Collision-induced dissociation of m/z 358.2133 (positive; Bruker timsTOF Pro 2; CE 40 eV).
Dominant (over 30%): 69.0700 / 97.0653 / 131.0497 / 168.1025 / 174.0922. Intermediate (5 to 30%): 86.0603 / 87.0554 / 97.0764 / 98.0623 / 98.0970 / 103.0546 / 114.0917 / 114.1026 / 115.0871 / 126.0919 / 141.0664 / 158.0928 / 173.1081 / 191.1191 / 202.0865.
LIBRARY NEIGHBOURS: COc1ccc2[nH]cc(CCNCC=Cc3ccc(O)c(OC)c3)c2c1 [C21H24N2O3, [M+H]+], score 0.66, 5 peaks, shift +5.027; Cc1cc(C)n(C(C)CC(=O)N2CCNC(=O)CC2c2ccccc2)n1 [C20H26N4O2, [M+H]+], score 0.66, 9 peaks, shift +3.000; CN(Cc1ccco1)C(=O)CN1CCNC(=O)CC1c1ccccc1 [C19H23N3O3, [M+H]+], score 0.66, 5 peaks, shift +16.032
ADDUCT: [M+H]+
CANDIDATE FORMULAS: C20H27N3O3 (+2.2 ppm), C18H24FN7 (-4.8 ppm), C15H25F2N7O (-8.0 ppm), C13H32N3O6P (+8.8 ppm); 41 CHNOPSFCl formulas within 10 ppm
FORMULA: C20H27N3O3
RDBE: 9
GROUPS: amide, lactam, benzene ring
SMILES: c1cccc(C2CC(=O)NCCN2C(=O)CCNC(=O)C2CCCC2)c1
NAME: N-[3-oxo-3-(5-oxo-7-phenyl-1,4-diazepan-1-yl)propyl]cyclopentanecarboxamide
